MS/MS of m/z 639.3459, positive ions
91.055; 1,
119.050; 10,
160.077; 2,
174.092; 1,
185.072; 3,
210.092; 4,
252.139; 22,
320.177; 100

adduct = [2M+H]+
formula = C20H21N3O
fragments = 320.177 C20H22N3O+; 252.139 C17H18NO+; 210.092 C14H12NO+; 185.072 C11H9N2O+; 119.050 C8H7O+
smiles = C(c1cccc(C(=O)Nc2ccccc2CCC)c1)n1ccnc1
instrument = Bruker timsTOF Pro 2
collision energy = stepped 20/40/60 eV
ccs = 247.0
